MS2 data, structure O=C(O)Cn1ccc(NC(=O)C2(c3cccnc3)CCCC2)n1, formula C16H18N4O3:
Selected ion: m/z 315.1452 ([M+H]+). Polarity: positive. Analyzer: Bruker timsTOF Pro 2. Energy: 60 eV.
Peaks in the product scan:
big peaks [>30%]: 92.050 [C6H6N+]	146.097 [C10H12N+]	118.066 [C8H8N+]	119.073 [C8H9N+]	144.081 [C10H10N+]
mid-size peaks [5-30%]: 117.058 [C8H7N+]	130.066 [C9H8N+]	131.073 [C9H9N+]	96.056 [C4H6N3+]	122.035 [C5H4N3O+]	79.042 [C5H5N+]	132.081 [C9H10N+]
